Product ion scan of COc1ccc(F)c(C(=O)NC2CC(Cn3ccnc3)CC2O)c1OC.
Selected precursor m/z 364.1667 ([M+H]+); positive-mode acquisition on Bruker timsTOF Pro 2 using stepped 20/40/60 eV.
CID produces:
**+++ (> 30 %)** 140.0274 183.0458 [C9H8FO3+] 364.1676 [C18H23FN3O4+]
**++ (5–30 %)** 69.0450 [C3H5N2+] 139.0195 [C7H4FO2+] 168.0224 296.1295 [C15H19FNO4+]
**+ (≤ 5 %)** 138.0114 200.0722 [C9H11FNO3+]
Ion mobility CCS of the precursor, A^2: 189.6
